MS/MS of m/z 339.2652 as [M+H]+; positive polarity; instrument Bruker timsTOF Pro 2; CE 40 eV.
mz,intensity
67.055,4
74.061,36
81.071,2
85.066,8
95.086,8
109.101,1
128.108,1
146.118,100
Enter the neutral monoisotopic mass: 338.2569
Parent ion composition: C19H35N2O3+
Assigned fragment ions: 146.118 C7H16NO2+, 95.086 C7H11+, 85.066 C5H9O+, 74.061 C3H8NO+, 67.055 C5H7+
What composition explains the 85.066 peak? C5H9O+
Neutral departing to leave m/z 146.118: C12H19NO
Which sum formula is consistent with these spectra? C19H34N2O3
Number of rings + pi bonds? 4
Does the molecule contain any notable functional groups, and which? alcohol, urea
Name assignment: 3-(2-hydroxyethyl)-3-(oxan-4-yl)-1-{spiro[5.5]undecan-3-yl}urea
Candidate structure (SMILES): O=C(NC1CCC2(CCCCC2)CC1)N(CCO)C1CCOCC1
